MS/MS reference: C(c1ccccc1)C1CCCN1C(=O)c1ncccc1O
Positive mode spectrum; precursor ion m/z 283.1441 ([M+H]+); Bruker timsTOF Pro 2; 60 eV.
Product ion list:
[91.055] 100 [C7H7+] / [94.030] 87 [C5H4NO+] / [103.055] 2 [C8H7+] / [105.071] 5 [C8H9+] / [112.040] 6 / [115.055] 23 [C9H7+] / [117.071] 17 [C9H9+] / [122.024] 5 [C6H4NO2+] / [128.063] 4 [C10H8+] / [129.070] 6 [C10H9+] / [130.078] 3 [C10H10+]
CCS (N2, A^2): 160.1
